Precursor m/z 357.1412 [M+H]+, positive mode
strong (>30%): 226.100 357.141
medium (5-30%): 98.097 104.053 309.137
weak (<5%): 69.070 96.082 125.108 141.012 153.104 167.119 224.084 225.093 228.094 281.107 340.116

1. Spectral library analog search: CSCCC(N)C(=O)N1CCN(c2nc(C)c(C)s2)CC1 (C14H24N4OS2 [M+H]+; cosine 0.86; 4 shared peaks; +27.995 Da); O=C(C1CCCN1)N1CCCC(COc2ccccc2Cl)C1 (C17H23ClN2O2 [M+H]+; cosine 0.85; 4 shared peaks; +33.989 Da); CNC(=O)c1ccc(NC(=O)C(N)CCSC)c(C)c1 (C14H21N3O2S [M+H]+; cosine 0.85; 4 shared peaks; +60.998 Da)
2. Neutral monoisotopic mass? 356.1325
3. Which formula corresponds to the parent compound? C17H25ClN2O2S
4. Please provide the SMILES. CSCCC(N)C(=O)N1CCCC(COc2ccccc2Cl)C1
5. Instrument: Bruker timsTOF Pro 2
6. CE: 20/40/60 eV combined
7. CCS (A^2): 178.9
